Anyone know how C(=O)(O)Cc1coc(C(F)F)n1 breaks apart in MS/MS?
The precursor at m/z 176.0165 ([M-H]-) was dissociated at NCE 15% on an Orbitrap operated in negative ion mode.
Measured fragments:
[
55.0185 ... 28
76.0000 ... 83
112.0201 ... 16
132.0263 ... 100
176.0162 ... 43
]
